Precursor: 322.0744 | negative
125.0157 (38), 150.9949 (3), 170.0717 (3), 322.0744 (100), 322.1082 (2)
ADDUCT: [M-H]-
CANDIDATE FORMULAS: C10H17F4NO4S (+0.7 ppm), C13H14ClF4N3 (+1.4 ppm), C18H14ClN3O (-2.7 ppm), C9H16F3NO8 (-3.5 ppm), C11H10F5N5O (+3.5 ppm); 34 CHNOPSFCl formulas within 5 ppm
FORMULA: C18H14ClN3O
SMILES: O=C(Cc1ccc(Cl)cc1)Nc1cnc(-c2ccccc2)nc1
INSTRUMENT: Orbitrap ID-X
COLLISION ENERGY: 20% (normalized)
